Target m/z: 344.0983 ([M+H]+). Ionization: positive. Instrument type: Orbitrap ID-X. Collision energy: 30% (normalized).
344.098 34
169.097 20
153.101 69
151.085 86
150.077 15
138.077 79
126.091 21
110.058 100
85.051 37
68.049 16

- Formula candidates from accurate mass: C12H17ClF3N3O3 (-0.1 ppm), C13H15F2N5O2S (-1.2 ppm), C10H22ClN5O2S2 (+2.0 ppm), C14H19FN3O2PS (-2.7 ppm), C21H11F2N3 (-3.1 ppm); 37 CHNOPSFCl formulas within 5 ppm
- Which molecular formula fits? C13H15F2N5O2S
- MS2 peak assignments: 153.101 C6H11N5+, 151.085 C6H9N5+, 138.077 C5H8N5+, 110.058 C4H6N4+, 85.051 C2H5N4+
- Which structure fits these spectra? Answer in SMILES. O=S(=O)(c1cccc(C(F)F)c1)N1CCN(c2ncn[nH]2)CC1
